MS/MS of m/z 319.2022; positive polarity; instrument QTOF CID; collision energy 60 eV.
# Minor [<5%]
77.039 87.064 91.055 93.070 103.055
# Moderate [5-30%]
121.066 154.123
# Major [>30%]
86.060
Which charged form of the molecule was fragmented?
[M+H]+
What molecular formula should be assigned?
C18H26N2O3
Fragment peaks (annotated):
154.123 C9H16NO+, 121.066 C8H9O+, 86.060 C4H8NO+
Which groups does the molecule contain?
amide; phenol; tertiary amine; benzene ring; morpholine
SMILES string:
c1cc(O)cc(CCNC(=O)C2COCCN2C2CCCC2)c1
What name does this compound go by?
4-cyclopentyl-N-[2-(3-hydroxyphenyl)ethyl]morpholine-3-carboxamide
